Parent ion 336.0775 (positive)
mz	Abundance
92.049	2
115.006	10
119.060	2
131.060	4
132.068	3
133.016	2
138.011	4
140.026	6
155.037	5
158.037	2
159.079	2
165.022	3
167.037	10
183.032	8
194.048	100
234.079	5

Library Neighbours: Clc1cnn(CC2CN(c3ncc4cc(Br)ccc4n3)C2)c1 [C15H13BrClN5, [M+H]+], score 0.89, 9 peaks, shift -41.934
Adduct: [M+H]+
Formula: C15H15Cl2N5
Fragments: 194.048 C9H9ClN3+; 167.037 C8H8ClN2+; 115.006 C4H4ClN2+
Smiles: Cc1nc(N2CC(Cn3cc(Cl)cn3)C2)c(C#N)c(C)c1Cl
Instrument: Orbitrap ID-X
Collision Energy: NCE 60
